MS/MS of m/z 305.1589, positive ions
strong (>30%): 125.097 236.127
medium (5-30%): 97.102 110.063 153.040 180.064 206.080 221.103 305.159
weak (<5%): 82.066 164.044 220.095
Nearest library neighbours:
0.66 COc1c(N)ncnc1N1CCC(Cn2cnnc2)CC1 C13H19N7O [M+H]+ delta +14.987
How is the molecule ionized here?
[M+H]+
Which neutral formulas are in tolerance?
C15H23ClF2N2 (-0.5 ppm), C13H19F3N4O (+1.7 ppm), C11H24N6S2 (+4.1 ppm), C12H23F3O5 (+6.1 ppm); 23 CHNOPSFCl formulas within 10 ppm
Best-fit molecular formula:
C13H19F3N4O
Precursor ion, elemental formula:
C13H20F3N4O+
Can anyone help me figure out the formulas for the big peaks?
236.127 C11H17F3NO+; 221.103 C8H12F3N4+; 125.097 C8H13O+
Moieties:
amide, trifluoromethyl
Proposed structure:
O=C(NCC(n1cncn1)C(F)(F)F)C1C(C)(C)C1(C)C
MS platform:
Bruker timsTOF Pro 2
Collision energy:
stepped 20/40/60 eV
CCS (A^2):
169.4
